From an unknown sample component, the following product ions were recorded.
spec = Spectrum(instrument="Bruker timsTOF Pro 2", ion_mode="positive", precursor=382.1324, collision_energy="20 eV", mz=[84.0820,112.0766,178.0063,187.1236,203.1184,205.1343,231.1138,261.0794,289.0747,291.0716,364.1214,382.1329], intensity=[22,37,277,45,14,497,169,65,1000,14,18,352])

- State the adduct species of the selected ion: [M+H]+
- Which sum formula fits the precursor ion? C21H21ClN3O2+
- Exercise: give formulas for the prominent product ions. 289.0747 C15H14ClN2O2+, 261.0794 C14H14ClN2O+, 205.1343 C12H17N2O+, 187.1236 C12H15N2+, 178.0063 C9H5ClNO+
- State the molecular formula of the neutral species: C21H20ClN3O2
- How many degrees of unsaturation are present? 13
- Which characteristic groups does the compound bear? amide, benzene ring, indole, piperidine, aryl chloride
- Translate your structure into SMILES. O=C(Nc1ccccc1)C1CCCN(C(=O)c2cc3cc(Cl)ccc3[nH]2)C1
